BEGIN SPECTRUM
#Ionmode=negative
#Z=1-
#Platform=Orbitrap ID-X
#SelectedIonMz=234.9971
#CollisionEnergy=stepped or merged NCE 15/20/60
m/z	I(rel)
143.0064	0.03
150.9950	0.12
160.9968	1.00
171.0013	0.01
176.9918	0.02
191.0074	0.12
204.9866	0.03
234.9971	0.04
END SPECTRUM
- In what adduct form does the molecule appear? [M-H]-
- Precursor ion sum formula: C9H6ClF2O3-
- What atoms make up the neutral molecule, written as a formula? C9H7ClF2O3
- Annotated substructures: carboxylic acid, methoxy, benzene ring, aryl chloride
- Tentative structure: COc1ccc(Cl)cc1C(F)(F)C(=O)O
